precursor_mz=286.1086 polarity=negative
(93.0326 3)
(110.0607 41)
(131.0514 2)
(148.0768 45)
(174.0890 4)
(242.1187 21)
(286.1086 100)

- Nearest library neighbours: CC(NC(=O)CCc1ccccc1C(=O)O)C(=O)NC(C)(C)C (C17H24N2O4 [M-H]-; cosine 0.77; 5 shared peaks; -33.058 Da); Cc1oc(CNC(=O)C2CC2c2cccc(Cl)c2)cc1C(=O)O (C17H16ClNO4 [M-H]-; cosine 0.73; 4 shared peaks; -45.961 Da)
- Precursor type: [M-H]-
- Molecular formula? C16H17NO4
- Main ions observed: 242.1187 C15H16NO2-; 148.0768 C9H10NO-; 110.0607 C6H8NO-
- Which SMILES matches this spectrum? CC(NC(=O)CCc1ccc(C(=O)O)cc1)c1ccco1
- Instrument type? Bruker timsTOF Pro 2
- Energy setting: 20 eV
- Collision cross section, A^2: 174.7
